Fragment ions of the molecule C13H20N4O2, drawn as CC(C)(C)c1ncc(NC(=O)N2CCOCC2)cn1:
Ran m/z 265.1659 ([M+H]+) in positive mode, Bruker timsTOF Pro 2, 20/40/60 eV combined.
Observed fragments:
strong (>30%): 178.0984 [C9H12N3O+]
medium (5-30%): 265.1666 [C13H21N4O2+] 163.0746 162.0670 [C8H8N3O+] 148.0511 [C7H6N3O+] 122.0355 [C5H4N3O+]
weak (<5%): 137.0716 135.0434 88.0765 [C4H10NO+]
CCS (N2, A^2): 169.4
